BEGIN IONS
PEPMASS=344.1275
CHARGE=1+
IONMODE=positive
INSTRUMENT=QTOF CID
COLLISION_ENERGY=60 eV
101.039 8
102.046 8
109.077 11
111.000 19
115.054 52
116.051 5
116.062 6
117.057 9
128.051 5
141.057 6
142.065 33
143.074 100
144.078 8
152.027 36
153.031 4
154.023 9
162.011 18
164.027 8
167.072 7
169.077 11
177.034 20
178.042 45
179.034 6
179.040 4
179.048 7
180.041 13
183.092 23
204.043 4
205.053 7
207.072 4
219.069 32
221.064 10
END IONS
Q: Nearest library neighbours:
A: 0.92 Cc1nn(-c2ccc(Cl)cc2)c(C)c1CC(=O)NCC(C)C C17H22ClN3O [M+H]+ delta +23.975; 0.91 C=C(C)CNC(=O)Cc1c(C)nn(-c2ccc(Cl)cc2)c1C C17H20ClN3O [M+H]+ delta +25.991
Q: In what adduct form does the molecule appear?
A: [M+H]+
Q: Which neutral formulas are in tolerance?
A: C17H18ClN5O (+0.7 ppm), C13H23ClFNO6 (+1.3 ppm), C14H27ClFNOS2 (-1.3 ppm), C12H18FN7O2S (-7.1 ppm); 70 CHNOPSFCl formulas within 10 ppm
Q: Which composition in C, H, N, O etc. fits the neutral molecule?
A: C17H18ClN5O
Q: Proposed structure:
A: c1cc(Cl)ccc1-n1nc(C)c(CNc2nnc(C3CC3)o2)c1C
Q: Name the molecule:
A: N-{[1-(4-chlorophenyl)-3,5-dimethyl-1H-pyrazol-4-yl]methyl}-5-cyclopropyl-1,3,4-oxadiazol-2-amine
